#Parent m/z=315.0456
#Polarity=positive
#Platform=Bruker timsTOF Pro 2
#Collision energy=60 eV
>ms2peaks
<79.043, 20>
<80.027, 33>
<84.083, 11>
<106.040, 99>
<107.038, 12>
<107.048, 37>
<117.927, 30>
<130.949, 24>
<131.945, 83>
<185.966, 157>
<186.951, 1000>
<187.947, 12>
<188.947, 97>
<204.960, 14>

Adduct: [M+H]+
Formula: C11H15BrN4O2
Smiles: Cc1n[nH]c(C(=O)N2CCCNC(=O)C2C)c1Br
